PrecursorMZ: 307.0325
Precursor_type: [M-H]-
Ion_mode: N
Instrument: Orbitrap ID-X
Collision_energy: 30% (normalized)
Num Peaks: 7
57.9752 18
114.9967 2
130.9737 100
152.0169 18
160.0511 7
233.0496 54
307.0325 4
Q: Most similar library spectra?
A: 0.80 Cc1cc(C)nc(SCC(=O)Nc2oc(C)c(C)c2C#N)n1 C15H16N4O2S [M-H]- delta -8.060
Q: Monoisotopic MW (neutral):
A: 308.0402
Q: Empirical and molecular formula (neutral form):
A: C12H12N4O2S2
Q: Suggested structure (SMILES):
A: Cc1nnc(SCC(=O)Nc2oc(C)c(C)c2C#N)s1
Q: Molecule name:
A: N-(3-cyano-4,5-dimethyl-2-furyl)-2-[(5-methyl-1,3,4-thiadiazol-2-yl)sulfanyl]acetamide
